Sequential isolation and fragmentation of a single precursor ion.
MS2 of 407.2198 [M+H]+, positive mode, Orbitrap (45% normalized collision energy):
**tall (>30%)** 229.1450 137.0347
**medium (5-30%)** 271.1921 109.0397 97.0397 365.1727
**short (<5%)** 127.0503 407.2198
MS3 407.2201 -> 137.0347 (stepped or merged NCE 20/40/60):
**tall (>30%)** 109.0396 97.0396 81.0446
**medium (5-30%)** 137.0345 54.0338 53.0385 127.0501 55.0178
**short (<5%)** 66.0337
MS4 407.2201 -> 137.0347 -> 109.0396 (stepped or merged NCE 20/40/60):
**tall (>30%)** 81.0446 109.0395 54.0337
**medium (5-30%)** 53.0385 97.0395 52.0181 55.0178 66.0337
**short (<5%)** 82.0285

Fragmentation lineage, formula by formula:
C22H27N6O2+ -(C16H22N4)-> C6H5N2O2+ -(CO)-> C5H5N2O+
Composition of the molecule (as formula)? C22H26N6O2. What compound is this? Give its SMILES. CC(C)n1c(N2CC3CN(C(=O)Cn4ncccc4=O)CC3C2)nc2ccccc21.
